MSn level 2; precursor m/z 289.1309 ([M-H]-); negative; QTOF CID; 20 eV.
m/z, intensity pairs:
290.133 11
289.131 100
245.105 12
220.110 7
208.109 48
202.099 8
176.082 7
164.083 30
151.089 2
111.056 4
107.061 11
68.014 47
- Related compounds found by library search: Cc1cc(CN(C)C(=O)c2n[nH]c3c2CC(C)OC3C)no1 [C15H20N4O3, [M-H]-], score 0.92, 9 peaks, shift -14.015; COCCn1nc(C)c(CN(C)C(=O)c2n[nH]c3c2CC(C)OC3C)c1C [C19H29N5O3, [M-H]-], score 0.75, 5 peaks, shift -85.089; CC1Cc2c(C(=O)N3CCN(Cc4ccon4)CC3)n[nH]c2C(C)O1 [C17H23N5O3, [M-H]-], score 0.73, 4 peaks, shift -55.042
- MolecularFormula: C14H18N4O3
- Determine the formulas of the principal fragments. 245.105 C12H13N4O2-, 220.110 C11H14N3O2-, 208.109 C10H14N3O2-, 202.099 C11H12N3O-, 176.082 C9H10N3O-, 164.083 C8H10N3O-, 107.061 C6H7N2-, 68.014 C3H2NO-
- Output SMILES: CC1Cc2c(C(=O)N(C)Cc3ccon3)n[nH]c2C(C)O1
- Which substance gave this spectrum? rac-(5R,7S)-N,5,7-trimethyl-N-[(1,2-oxazol-3-yl)methyl]-1H,4H,5H,7H-pyrano[3,4-c]pyrazole-3-carboxamide
